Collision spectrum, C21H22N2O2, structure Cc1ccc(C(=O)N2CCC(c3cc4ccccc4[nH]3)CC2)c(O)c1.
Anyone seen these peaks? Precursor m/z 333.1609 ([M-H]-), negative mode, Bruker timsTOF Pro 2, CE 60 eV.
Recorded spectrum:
# tall (above 30% of base peak)
199.1244 [C13H15N2-] 142.0666 [C10H8N-] 197.1096 [C13H13N2-]
# medium (5-30%)
168.0824 [C12H10N-] 155.0740 [C11H9N-] 170.0982 [C12H12N-] 116.0503 [C8H6N-] 129.0587 [C9H7N-] 130.0664 [C9H8N-] 132.0464 [C8H6NO-] 107.0512 [C7H7O-] 182.0984 [C13H12N-] 156.0817 [C11H10N-]
# short (below 5%)
169.0770 [C11H9N2-] 105.0360 [C7H5O-]
